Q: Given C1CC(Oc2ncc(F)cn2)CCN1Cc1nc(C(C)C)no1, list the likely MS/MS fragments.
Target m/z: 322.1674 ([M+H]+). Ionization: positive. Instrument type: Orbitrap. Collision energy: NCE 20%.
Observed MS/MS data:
# Abundant [30-100%]
210.1036	208.1443	96.0804
# Less abundant [5-30%]
166.0973
# Low abundance [0-5%]
322.1669	170.0598	139.0862
